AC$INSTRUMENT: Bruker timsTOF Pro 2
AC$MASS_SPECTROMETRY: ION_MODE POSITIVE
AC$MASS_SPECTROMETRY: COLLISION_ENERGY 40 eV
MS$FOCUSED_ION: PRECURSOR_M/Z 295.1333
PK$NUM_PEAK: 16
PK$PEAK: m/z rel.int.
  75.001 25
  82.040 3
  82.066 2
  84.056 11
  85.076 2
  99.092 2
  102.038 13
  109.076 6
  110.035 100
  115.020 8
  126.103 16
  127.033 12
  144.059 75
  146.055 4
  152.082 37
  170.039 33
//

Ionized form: [M+H]+. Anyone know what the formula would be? C12H18N6OS. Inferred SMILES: CCCc1nnc(NC(=O)Nc2cnn(CCC)c2)s1.
